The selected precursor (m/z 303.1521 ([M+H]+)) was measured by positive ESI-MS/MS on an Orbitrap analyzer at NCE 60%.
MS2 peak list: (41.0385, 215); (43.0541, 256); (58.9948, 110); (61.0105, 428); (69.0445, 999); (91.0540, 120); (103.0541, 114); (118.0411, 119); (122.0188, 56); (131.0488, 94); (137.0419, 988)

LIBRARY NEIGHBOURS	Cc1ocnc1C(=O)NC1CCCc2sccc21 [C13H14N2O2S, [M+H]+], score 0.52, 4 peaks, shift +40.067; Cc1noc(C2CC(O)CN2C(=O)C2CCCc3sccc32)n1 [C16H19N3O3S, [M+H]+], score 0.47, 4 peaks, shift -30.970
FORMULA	C17H22N2OS
FRAGMENTS	137.0419 C8H9S+, 91.0540 C7H7+, 69.0445 C3H5N2+, 43.0541 C3H7+, 41.0385 C3H5+
RDBE	8
SMILES	CCCCCOc1ccccc1C(=CSC)n1ccnc1
NAME	Neticonazole
